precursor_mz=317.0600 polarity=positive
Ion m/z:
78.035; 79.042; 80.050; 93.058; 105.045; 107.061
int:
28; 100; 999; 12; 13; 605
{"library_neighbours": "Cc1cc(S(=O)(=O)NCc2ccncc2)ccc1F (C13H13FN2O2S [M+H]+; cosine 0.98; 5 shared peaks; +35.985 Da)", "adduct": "[M+H]+", "candidate_formulas": "C15H12N2O4S (+3.0 ppm), C13H15ClFN2O2P (-5.2 ppm), C15H12F4OS (-5.6 ppm); 81 CHNOPSFCl formulas within 10 ppm", "formula": "C15H12N2O4S", "smiles": "O=c1ccc2cc(S(=O)(=O)NCc3ccncc3)ccc2o1", "instrument": "Bruker timsTOF Pro 2", "collision_energy": "60 eV", "ccs": "180.6"}
